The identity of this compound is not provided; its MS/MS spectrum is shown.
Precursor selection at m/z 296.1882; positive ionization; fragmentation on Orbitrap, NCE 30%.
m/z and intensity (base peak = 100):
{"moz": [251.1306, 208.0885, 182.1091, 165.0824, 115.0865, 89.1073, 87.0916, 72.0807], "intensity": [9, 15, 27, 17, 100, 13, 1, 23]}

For [M+H]+ the neutral molecule weighs 296.1882 - 1.0073 = 295.1809.
7 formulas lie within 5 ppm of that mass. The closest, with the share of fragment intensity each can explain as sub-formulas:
C14H22FN5O +0.3 ppm, 100%
C16H26ClN3 -2.0 ppm, 30%
C13H29NO4S -2.7 ppm, 24%
C11H23F2N5O2 -3.6 ppm, 71%
C17H21N5 +4.2 ppm, 31%
best_formula=C14H22FN5O ppm_error=+0.3 rdbe=6
So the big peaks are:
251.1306 C12H16FN4O+, loss of dimethylamine or ethylamine (C2H7N)
208.0885 C10H11FN3O+, loss of C4H12N2
182.1091 C9H13FN3+, loss of C5H10N2O
165.0824 C9H10FN2+, loss of C5H13N3O
115.0865 C5H11N2O+, loss of C9H12FN3
89.1073 C4H13N2+, loss of C10H10FN3O
72.0807 C4H10N+, loss of C10H13FN4O
Q: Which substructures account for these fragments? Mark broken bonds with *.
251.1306 *CCNC(=O)NC1CCN(c2ncccc2F)C1
208.0885 *C(=O)NC1CCN(c2ncccc2F)C1
182.1091 *NC1CCN(c2ncccc2F)C1
165.0824 *C1CCN(c2ncccc2F)C1
Structure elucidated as CN(C)CCNC(=O)NC1CCN(c2ncccc2F)C1; its formula is C14H22FN5O.
